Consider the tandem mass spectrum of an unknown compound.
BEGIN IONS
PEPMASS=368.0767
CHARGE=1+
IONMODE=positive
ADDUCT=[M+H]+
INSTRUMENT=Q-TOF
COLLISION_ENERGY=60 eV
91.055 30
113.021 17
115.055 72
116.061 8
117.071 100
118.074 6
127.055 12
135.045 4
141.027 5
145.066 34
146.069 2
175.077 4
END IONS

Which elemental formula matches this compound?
C17H15F2NO4S
Functional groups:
sulfonamide; benzene ring; pyrrolidine; aryl fluoride
Enter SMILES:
c1(F)c(F)cccc1S(=O)(=O)N1CCCC1c1ccc2c(c1)OCO2
